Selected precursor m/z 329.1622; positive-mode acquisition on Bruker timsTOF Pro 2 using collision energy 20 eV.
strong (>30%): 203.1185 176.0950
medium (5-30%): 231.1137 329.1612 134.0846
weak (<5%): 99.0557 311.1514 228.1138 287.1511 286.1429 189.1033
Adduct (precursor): [M+H]+. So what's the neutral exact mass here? 328.1535. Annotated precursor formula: C17H21N4O3+. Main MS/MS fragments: 231.1137 C13H15N2O2+; 203.1185 C12H15N2O+; 176.0950 C10H12N2O+; 134.0846 C8H10N2+; 99.0557 C4H7N2O+. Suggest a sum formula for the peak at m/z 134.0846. C8H10N2+. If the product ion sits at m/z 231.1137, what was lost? C4H6N2O. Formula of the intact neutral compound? C17H20N4O3. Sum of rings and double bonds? 10. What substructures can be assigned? amide; aniline nitrogen; benzene ring. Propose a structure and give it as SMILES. O=C(Nc1cc(C)on1)C(C)Nc1ccc2c(c1)CCN2C(C)=O.
